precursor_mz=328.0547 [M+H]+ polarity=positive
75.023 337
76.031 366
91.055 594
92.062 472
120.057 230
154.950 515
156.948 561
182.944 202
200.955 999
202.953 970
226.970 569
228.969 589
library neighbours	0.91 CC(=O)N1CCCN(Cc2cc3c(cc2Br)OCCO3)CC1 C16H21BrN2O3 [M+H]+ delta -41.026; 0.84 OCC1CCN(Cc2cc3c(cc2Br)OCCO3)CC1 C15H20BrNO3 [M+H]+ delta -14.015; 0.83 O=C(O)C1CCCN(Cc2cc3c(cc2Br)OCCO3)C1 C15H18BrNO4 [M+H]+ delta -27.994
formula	C14H18BrNO3
fragments	226.970 C9H8BrO2+; 200.955 C7H6BrO2+; 182.944 C7H4BrO+; 154.950 C6H4Br+; 120.057 C8H8O+; 92.062 C7H8+; 91.055 C7H7+
smiles	O1CCOc2cc(CN3CCC(O)CC3)c(Br)cc21
instrument	Bruker timsTOF Pro 2
collision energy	60 eV
ccs	163.6
